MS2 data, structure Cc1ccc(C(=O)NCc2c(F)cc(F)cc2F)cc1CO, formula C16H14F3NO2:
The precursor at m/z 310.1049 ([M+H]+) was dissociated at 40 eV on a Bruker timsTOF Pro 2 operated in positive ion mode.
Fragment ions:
103.055(3%)  105.070(3%) [C8H9+]  120.081(2%) [C8H10N+]  121.065(3%)  131.049(4%) [C9H7O+]
145.027(100%) [C7H4F3+]  147.081(2%) [C10H11O+]  148.077(2%)  149.060(11%) [C9H9O2+]  160.089(4%)
175.112(6%)
